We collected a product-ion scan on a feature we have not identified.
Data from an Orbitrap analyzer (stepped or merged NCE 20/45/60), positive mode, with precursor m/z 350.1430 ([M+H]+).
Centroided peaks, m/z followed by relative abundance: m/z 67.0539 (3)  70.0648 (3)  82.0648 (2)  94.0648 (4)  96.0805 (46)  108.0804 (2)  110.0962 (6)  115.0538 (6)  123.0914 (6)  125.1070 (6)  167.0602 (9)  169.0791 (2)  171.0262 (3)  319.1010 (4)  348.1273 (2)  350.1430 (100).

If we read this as [M+H]+, the neutral should be 350.1430 - 1.0073 = 349.1357 Da.
5 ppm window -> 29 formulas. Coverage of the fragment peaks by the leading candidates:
C18H21ClFN3O 0.0 ppm, 97%
C17H21FN3O2P +0.5 ppm, 97%
C19H19N5S -1.1 ppm, 100%
C21H20ClN3 +3.3 ppm, 89%
C16H20FN5OS -4.4 ppm, 100%
Coverage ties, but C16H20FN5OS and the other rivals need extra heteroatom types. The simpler C19H19N5S is right (-1.1 ppm; RDBE 13).
Key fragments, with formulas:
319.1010 C18H15N4S+, loss of methylamine (CH5N)
96.0805 C6H10N+, loss of C13H10N4S
Formula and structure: C19H19N5S; n1nc(C2CCN(C)CC2)n2nc(-c3ccc4ccccc4c3)sc12
